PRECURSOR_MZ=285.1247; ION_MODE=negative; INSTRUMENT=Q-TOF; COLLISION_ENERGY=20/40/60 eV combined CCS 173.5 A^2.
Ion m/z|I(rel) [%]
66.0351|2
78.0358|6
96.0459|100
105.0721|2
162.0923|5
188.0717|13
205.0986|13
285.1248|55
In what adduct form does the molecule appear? [M-H]-
Top-ranked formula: C16H18N2O3
What's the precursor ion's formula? C16H17N2O3-
Peak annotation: 205.0986 C11H13N2O2-; 188.0717 C11H10NO2-; 162.0923 C10H12NO-; 96.0459 C5H6NO-; 78.0358 C5H4N-
Annotated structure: Cc1ccc(C(=O)NCC(=O)NCc2ccco2)c(C)c1
What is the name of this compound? 2-[(2,4-dimethylphenyl)formamido]-N-[(furan-2-yl)methyl]acetamide
